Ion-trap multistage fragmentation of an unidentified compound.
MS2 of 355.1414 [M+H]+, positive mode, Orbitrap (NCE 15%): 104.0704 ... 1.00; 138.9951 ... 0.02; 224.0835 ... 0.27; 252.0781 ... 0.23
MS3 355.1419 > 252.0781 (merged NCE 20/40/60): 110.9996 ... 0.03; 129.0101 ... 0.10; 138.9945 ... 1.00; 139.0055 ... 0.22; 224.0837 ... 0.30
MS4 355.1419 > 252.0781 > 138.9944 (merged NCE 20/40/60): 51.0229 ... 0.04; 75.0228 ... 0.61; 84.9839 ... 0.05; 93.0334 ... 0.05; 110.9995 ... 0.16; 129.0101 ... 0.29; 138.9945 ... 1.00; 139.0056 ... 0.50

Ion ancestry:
C17H24ClN2O4+ -(C4H9NO2)-> C13H15ClNO2+ -(C6H11NO)-> C7H4ClO+
{"formula": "C17H23ClN2O4", "smiles": "COC(=O)CCNC(=O)C(CC(C)C)NC(=O)c1ccc(Cl)cc1"}
